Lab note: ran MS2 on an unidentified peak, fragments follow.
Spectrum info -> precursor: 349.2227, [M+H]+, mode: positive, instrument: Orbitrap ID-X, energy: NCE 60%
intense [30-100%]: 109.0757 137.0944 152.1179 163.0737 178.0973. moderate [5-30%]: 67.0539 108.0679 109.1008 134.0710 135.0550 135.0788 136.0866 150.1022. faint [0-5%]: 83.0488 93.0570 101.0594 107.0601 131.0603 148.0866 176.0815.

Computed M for [M+H]+: 349.2227 - 1.0073 = 348.2154
Within 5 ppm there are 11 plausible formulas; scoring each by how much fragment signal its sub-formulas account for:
C12H29N8O2P +0.9 ppm, 78%
C18H28N4O3 -2.1 ppm, 100%
C11H25FN10O2 +2.4 ppm, 78%
Final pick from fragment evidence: C18H28N4O3, at -2.1 ppm, RDBE 7.
Taking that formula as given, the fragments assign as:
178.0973 C9H12N3O+, loss of C9H17NO2
163.0737 C8H9N3O+, loss of C10H20NO2
152.1179 C8H14N3+, loss of C10H15NO3
137.0944 C7H11N3+, loss of C11H18NO3
135.0788 C7H9N3+, loss of C11H20NO3
135.0550 C7H7N2O+, loss of C11H22N2O2
109.0757 C6H9N2+, loss of C12H20N2O3
Fragment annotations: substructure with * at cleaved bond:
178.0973 *C(=O)Nc1ccc(C)nc1N(C)C
152.1179 *Nc1ccc(C)nc1N(C)C
135.0550 *C(=O)Nc1ccc(C)nc1*
109.0757 *Nc1ccc(C)nc1*
Everything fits Cc1ccc(NC(=O)NC(C)C2CC(C(=O)O)C2(C)C)c(N(C)C)n1, a C18H28N4O3 molecule.
